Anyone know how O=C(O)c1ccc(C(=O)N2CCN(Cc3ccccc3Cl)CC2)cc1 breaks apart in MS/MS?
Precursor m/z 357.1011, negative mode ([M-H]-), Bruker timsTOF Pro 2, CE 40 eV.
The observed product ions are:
Big peaks, over 30%: m/z 277.1343,313.1114
Mid-size peaks, 5 to 30%: m/z 146.0615,185.0729,186.0801,244.0535
Small peaks, up to 5%: m/z 111.0004,119.0496,120.0446,125.0158,144.0441,160.0770,180.0208,187.0876,243.0462,270.0697
Collision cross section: 202.4
